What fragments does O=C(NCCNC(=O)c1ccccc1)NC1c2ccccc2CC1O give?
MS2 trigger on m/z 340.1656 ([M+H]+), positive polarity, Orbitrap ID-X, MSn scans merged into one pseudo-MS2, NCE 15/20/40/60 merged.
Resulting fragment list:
148.0755 100
105.0334 90
165.1023 53
95.0491 44
191.0814 37
133.0648 36
150.0913 21
51.0229 19
